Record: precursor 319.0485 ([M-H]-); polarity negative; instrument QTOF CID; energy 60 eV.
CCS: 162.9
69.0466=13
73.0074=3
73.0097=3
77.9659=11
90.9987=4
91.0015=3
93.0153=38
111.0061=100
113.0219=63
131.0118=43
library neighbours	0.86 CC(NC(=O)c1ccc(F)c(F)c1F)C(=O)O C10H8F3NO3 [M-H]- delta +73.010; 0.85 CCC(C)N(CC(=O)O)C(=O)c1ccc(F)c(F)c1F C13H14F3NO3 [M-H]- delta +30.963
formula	C11H11F3N4O2S
precursor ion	C11H10F3N4O2S-
fragments	131.0118 C6H2F3-; 90.9987 C6F-; 77.9659 NO2S-
smiles	CCn1cnnc1CNS(=O)(=O)c1ccc(F)c(F)c1F
